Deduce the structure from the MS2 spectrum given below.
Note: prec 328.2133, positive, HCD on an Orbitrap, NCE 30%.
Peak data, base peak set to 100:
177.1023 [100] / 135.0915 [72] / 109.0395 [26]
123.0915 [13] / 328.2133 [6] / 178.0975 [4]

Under [M+H]+, neutral M equals 328.2133 - 1.0073 = 327.2060 Da.
Filtering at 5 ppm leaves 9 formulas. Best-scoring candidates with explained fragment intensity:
C18H25N5O +0.3 ppm, 100%
C10H27ClFN9 -0.5 ppm, 48%
C15H26FN5O2 -3.1 ppm, 100%
C16H30N3O2P -4.7 ppm, 100%
Result: C18H25N5O (+0.3 ppm, RDBE 9). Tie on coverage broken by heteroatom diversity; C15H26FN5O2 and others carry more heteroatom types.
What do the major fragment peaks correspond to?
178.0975 C9H12N3O+, loss of C9H14N2
177.1023 C10H13N2O+, loss of C8H13N3
135.0915 C8H11N2+, loss of C10H15N3O
123.0915 C7H11N2+, loss of C11H15N3O
109.0395 C5H5N2O+, loss of C13H21N3
Suggested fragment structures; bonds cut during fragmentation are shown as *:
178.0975 *C(=O)NCc1ncccc1N(C)C
177.1023 *C(=O)c1cnn(C2CCCC2)c1C
135.0915 *Cc1ncccc1N(C)C
123.0915 *c1ncccc1N(C)C
The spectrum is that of 1-cyclopentyl-N-{[3-(dimethylamino)pyridin-2-yl]methyl}-5-methyl-1H-pyrazole-4-carboxamide, C18H25N5O, SMILES Cc1c(C(=O)NCc2ncccc2N(C)C)cnn1C1CCCC1.
